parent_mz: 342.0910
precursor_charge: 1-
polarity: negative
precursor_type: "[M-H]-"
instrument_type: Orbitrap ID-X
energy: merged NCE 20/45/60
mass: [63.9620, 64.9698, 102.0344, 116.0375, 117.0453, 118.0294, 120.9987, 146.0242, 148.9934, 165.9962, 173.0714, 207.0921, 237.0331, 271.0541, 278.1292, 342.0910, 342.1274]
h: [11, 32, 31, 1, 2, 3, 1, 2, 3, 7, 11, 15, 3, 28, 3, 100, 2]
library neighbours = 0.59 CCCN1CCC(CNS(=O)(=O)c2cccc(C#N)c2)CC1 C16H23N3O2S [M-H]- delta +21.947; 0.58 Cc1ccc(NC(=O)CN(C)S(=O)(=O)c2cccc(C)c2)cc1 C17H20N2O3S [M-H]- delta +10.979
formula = C17H17N3O3S
fragments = 237.0331 C10H9N2O3S-, 173.0714 C10H9N2O-, 165.9962 C7H4NO2S-, 64.9698 HO2S-, 63.9620 O2S-
name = N-benzyl-3-(5-ethyl-1,3,4-oxadiazol-2-yl)benzene-1-sulfonamide
smiles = c1ccc(-c2nnc(CC)o2)cc1S(=O)(=O)NCc1ccccc1
